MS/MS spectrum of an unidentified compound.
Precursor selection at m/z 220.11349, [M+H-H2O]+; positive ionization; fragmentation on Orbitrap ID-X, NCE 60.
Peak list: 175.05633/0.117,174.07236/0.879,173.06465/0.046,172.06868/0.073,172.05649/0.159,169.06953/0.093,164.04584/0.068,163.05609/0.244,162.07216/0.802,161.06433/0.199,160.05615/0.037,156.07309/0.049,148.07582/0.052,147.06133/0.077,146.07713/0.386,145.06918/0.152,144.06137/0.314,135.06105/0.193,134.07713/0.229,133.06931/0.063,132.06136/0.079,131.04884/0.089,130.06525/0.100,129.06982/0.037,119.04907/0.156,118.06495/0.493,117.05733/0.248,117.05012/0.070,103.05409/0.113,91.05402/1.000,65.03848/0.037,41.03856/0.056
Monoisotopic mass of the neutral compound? 237.1172. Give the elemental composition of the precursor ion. C11H15BNO3+. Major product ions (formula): 174.07236 C9H9BNO2+, 162.07216 C8H9BNO2+, 91.05402 C7H7+. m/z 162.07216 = C8H9BNO2+. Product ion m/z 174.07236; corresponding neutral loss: C2H6O. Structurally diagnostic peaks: 91.05402 = benzyl/tropylium. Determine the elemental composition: C11H16BNO4. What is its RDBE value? 5. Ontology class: Phenol ethers. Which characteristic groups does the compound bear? alcohol; primary amine; benzene ring. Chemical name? Epetraborole. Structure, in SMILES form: NCC1OB(O)c2c(OCCCO)cccc21.
